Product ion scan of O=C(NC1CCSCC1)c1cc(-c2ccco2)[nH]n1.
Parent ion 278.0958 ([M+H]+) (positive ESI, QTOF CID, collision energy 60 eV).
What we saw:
strong (>30%): 106.030 161.036 105.034
medium (5-30%): 78.035 77.040 101.043 105.046 133.040
weak (<5%): 93.020 63.024 120.046 81.035
